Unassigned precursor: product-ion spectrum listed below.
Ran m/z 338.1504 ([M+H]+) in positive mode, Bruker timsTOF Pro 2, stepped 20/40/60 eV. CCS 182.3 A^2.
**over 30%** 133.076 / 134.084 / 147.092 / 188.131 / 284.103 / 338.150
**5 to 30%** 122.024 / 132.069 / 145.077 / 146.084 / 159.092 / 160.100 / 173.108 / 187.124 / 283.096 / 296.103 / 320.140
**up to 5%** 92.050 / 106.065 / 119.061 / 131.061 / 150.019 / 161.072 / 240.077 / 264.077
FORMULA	C19H19N3O3
SMILES	c1cc(C(=O)N2CCN(CC3CC3)c3ccccc32)ncc1C(=O)O
